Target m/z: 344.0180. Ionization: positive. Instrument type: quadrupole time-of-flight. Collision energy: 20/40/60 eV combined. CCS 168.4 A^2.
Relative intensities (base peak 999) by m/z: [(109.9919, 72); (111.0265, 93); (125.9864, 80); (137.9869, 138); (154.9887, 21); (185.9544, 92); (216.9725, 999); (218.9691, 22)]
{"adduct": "[M+H]+", "formula": "C14H14ClNO3S2", "smiles": "CS(=O)(=O)c1cccc(Cl)c1C(=O)NCCc1cccs1"}
